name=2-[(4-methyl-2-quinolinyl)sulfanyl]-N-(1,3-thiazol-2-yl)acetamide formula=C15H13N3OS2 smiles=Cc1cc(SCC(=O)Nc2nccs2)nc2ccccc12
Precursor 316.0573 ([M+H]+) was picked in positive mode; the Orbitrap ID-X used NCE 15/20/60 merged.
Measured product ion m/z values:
[
MZ:115.054; ab:2
MZ:142.065; ab:7; assignment:C10H8N+
MZ:160.075; ab:21
MZ:172.076; ab:3
MZ:188.053; ab:62; assignment:C11H10NS+
MZ:216.048; ab:100; assignment:C12H10NOS+
]
